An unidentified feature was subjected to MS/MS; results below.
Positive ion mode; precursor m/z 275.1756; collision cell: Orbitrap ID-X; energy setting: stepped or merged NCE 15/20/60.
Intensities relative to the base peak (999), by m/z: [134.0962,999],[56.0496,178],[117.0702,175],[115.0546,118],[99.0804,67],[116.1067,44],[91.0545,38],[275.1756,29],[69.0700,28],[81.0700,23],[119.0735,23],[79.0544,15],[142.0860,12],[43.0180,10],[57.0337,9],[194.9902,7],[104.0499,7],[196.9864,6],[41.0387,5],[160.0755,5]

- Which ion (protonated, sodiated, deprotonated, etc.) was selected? [M+H]+
- Which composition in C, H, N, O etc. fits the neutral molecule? C16H22N2O2
- Proposed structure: O=C(NCC1CCOCC1)NC1(c2ccccc2)CC1
